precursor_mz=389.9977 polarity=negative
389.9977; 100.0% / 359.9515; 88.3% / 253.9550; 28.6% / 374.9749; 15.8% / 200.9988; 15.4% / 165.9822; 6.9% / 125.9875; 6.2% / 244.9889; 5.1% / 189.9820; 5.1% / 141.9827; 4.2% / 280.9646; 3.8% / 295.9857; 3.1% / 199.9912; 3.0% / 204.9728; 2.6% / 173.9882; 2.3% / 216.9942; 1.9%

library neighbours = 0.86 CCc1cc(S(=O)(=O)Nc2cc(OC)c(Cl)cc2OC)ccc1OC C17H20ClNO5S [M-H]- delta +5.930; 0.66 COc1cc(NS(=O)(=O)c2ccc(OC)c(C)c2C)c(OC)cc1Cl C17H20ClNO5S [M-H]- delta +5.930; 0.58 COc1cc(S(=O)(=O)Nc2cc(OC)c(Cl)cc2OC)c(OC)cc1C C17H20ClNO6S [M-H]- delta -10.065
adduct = [M-H]-
candidate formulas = C15H15Cl2NO5S (+0.5 ppm), C16H10ClF4NO2S (-1.8 ppm), C19H6ClF4NO2 (+6.8 ppm), C9H13Cl2F2N7S2 (+7.9 ppm), C16H13Cl2F2NO2S (+9.6 ppm); 190 CHNOPSFCl formulas within 10 ppm
formula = C15H15Cl2NO5S
fragments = 374.9749 C14H11Cl2NO5S-, 359.9515 C13H8Cl2NO5S-
smiles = COc1cc(S(=O)(=O)Nc2cc(OC)c(Cl)cc2OC)ccc1Cl
instrument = Bruker timsTOF Pro 2
collision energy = 20/40/60 eV combined
ccs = 185.1
